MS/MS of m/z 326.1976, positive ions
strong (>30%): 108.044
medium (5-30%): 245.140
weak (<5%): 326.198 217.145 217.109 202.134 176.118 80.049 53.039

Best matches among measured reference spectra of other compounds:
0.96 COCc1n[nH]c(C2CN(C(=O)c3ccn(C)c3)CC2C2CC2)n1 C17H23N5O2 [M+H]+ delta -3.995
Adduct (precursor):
[M+H]+
Neutral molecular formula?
C18H23N5O
What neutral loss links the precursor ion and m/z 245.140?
C5H7N
What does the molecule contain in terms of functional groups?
amide; piperazine
Give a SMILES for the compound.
Cn1cccc1C(=O)N1CCN(c2cc3c(nn2)CCCC3)CC1
Instrument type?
Orbitrap ID-X
CE:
45% (normalized)
